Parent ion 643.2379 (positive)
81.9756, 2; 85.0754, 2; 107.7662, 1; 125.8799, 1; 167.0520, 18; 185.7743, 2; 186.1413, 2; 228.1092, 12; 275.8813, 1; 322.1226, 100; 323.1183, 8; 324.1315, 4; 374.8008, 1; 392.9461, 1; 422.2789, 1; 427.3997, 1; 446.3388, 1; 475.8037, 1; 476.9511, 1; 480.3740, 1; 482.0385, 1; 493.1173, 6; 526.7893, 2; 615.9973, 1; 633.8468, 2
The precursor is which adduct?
[2M+H]+
Which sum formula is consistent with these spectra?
C15H19N3O3S
Parent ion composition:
C30H39N6O6S2+
Ring/double-bond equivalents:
8
Translate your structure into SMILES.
CCCc1cc(C(=O)N2CCOCC2c2ncon2)sc1C
MS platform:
Bruker timsTOF Pro 2
CE:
stepped 20/40/60 eV
CCS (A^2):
240.1
